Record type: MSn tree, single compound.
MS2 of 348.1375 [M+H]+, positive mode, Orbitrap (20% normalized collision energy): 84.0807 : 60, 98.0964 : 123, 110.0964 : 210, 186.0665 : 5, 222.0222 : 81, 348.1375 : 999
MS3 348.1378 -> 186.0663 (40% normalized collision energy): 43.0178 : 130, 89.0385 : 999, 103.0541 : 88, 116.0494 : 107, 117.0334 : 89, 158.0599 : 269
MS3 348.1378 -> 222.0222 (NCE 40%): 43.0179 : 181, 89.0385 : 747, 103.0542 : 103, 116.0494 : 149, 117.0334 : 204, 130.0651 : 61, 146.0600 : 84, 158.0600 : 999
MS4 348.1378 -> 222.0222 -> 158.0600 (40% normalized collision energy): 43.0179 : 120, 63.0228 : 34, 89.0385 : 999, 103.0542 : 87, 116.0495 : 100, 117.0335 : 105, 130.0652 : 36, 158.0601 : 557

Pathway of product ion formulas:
C17H22N3O3S+ -(C7H14N2)-> C10H8NO3S+ -(O2S)-> C10H8NO+
{"formula": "C17H21N3O3S", "smiles": "c1(-c2coc(C)n2)ccc(S(=O)(=O)N2CC(N3CCCC3)C2)cc1"}
